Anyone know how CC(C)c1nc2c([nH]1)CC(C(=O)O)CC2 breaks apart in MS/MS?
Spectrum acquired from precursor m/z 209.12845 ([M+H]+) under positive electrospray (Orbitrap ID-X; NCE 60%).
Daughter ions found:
67.05393 (68%) <C5H7+>
79.05391 (19%)
94.06490 (100%) <C6H8N+>
95.06010 (13%) <C5H7N2+>
95.07271 (14%)
121.07586 (51%) <C7H9N2+>
122.08370 (32%) <C7H10N2+>
137.10730 (93%) <C8H13N2+>
147.09160 (14%) <C9H11N2+>
163.12306 (28%) <C10H15N2+>
193.09731 (93%) <C10H13N2O2+>
194.10510 (21%) <C10H14N2O2+>
